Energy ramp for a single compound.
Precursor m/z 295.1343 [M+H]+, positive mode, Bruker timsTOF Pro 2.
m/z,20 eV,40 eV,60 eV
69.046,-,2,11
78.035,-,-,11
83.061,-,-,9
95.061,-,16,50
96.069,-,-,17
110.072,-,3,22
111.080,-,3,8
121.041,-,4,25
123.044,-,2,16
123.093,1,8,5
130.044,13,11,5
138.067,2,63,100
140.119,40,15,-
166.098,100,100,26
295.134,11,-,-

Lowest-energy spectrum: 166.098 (C8H12N3O+) on top. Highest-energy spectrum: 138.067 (C6H8N3O+) on top.
Which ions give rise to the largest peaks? 166.098 C8H12N3O+, 140.119 C7H14N3+, 138.067 C6H8N3O+, 130.044 C4H8N3S+, 121.041 C6H5N2O+, 110.072 C5H8N3+, 96.069 C5H8N2+, 95.061 C5H7N2+
Q: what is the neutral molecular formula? C12H18N6OS
Elucidated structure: CCc1nnc(NC(=O)Nc2c(C)nn(CC)c2C)s1
